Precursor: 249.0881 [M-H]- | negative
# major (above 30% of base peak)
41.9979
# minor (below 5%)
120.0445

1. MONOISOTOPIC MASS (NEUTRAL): 250.0954
2. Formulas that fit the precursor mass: C12H14N2O4 (+0.1 ppm), C10H16F2N2OS (+0.9 ppm), C7H15ClN6O2 (+3.5 ppm), C9H15FN2O5 (-4.5 ppm); 5 CHNOPSFCl formulas within 5 ppm
3. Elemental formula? C12H14N2O4
4. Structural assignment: NC(=O)c1cccc(C(=O)NCCCC(=O)O)c1
5. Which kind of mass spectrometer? Orbitrap ID-X
6. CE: NCE 60%
